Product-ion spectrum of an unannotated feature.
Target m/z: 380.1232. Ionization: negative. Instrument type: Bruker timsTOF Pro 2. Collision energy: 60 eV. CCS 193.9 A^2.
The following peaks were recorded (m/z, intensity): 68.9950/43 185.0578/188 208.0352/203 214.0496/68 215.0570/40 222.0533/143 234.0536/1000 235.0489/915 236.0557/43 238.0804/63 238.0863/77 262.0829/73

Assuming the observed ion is [M-H]-, M is 380.1232 + 1.0073 = 381.1305 Da.
Accurate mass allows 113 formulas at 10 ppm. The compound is C18H18F3N3O3 (+1.2 ppm, 10 rings plus double bonds).
Fragment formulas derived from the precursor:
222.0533 C12H7F3N-, loss of C6H10N2O3
215.0570 C10H8F3NO-, loss of C8H9N2O2
214.0496 C10H7F3NO-, loss of C8H10N2O2
185.0578 C10H8F3-, loss of C8H9N3O3
68.9950 CF3-, loss of C17H17N3O3
Formula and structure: C18H18F3N3O3; Cn1cc(C(=O)NC(c2cccc(C(F)(F)F)c2)C2CCC2)c(=O)[nH]c1=O
